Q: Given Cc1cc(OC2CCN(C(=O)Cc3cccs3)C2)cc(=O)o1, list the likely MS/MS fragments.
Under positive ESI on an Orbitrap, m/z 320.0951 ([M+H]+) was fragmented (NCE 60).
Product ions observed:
<5%: m/z 43.0177 [C2H3O+], 68.0491 [C4H6N+], 99.0437 [C5H7O2+], 125.0053 [C6H5OS+]
5-30%: m/z 96.0440 [C5H6NO+], 97.0103 [C5H5S+], 127.0386 [C6H7O3+]
>30%: m/z 70.0648 [C4H8N+]
